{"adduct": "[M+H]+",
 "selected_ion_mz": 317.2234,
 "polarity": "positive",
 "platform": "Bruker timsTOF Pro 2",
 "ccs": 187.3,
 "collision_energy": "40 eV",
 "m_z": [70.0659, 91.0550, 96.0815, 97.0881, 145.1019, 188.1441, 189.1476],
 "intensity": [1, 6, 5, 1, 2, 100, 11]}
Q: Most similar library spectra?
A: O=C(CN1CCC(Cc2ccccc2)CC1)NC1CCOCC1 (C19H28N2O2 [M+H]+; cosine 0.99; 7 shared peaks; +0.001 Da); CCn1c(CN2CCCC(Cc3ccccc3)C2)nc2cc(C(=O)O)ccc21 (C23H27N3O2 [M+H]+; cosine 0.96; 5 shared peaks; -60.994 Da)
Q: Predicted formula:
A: C19H28N2O2
Q: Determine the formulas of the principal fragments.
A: 188.1441 C13H18N+; 96.0815 C6H10N+; 91.0550 C7H7+
Q: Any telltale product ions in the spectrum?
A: 91.0550 = benzyl/tropylium
Q: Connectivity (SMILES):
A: C1CC(Cc2ccccc2)CCN1CC(=O)NCC1CCCO1
